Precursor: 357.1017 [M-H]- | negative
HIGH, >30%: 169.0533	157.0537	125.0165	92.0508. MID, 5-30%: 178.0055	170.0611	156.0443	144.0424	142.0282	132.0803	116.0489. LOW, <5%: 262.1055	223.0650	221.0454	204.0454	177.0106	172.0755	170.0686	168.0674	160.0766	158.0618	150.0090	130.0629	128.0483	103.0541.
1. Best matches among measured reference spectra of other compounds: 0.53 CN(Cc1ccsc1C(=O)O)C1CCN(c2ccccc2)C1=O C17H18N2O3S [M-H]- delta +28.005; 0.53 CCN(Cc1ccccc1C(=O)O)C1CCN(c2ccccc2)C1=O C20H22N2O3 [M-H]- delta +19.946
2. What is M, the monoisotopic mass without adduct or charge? 358.1084
3. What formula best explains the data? C19H19ClN2O3
4. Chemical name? 3-chloro-2-{[methyl(2-oxo-1-phenylpyrrolidin-3-yl)amino]methyl}benzoic acid
5. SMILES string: CN(Cc1c(Cl)cccc1C(=O)O)C1CCN(c2ccccc2)C1=O
6. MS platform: Bruker timsTOF Pro 2
7. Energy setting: 60 eV
8. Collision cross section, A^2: 184.7
